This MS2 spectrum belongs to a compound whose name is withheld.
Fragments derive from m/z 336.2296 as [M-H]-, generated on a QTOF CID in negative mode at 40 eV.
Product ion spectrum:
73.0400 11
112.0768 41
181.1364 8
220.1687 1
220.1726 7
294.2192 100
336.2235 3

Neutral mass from [M-H]-: 336.2296 + 1.0073 = 337.2369 Da.
Accurate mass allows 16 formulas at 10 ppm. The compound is C18H31N3O3 (+1.0 ppm, 5 rings plus double bonds).
Product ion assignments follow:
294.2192 C16H28N3O2-, loss of ketene (C2H2O)
220.1726 C14H22NO-, loss of C4H8N2O2
181.1364 C10H17N2O-, loss of C8H13NO2
112.0768 C6H10NO-, loss of C12H20N2O2
73.0400 C2H5N2O-, loss of C16H25NO2
Cleaved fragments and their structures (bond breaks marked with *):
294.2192 *NCC(=O)NCC1CCC(CNC(=O)C2(C)CCC2)CC1
220.1726 *CC1CCC(CNC(=O)C2(C)CCC2)CC1
112.0768 *NC(=O)C1(C)CCC1
73.0400 *NCC(=O)N*
The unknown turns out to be 1-methyl-N-{[(1r,4r)-4-[(2-acetamidoacetamido)methyl]cyclohexyl]methyl}cyclobutane-1-carboxamide; its formula is C18H31N3O3 and its SMILES is CC(=O)NCC(=O)NCC1CCC(CNC(=O)C2(C)CCC2)CC1.
